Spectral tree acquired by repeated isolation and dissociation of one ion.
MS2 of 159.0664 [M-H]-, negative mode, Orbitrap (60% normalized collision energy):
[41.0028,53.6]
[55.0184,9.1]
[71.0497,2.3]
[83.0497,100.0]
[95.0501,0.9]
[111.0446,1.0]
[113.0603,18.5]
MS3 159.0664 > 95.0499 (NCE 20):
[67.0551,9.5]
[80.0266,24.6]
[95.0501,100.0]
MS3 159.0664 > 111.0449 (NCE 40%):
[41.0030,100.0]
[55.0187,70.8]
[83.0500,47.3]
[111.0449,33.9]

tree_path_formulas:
C7H11O4- -(CH4O3)-> C6H7O-
C7H11O4- -(CH4O2)-> C6H7O2-
{"formula": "C7H12O4", "smiles": "CC(O)(C(=O)O)C1CCOC1", "name": "2-hydroxy-2-(oxolan-3-yl)propanoic acid"}
